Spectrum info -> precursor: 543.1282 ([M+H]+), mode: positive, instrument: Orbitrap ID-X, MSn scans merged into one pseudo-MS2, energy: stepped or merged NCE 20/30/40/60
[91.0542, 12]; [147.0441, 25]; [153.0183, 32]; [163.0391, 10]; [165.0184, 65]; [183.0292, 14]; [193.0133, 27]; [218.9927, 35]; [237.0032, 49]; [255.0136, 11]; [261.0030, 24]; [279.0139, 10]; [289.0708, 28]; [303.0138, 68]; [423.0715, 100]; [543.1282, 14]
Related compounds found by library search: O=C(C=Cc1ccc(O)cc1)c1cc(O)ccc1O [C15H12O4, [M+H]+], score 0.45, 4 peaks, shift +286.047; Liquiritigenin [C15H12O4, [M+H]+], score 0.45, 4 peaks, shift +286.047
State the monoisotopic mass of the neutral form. 542.1213
Formula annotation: C30H22O10
Fragmentation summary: 423.0715 C22H15O9+; 303.0138 C14H7O8+; 165.0184 C8H5O4+
Predicted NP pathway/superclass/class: Shikimates and Phenylpropanoids / Flavonoids / Flavanones
What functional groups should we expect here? ketone; phenol; benzene ring
Q: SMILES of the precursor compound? O=C1CC(c2ccc(O)cc2)Oc2cc(O)c(-c3c(O)cc(O)c4c3OC(c3ccc(O)cc3)CC4=O)c(O)c21
Q: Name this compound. Rhusflavone
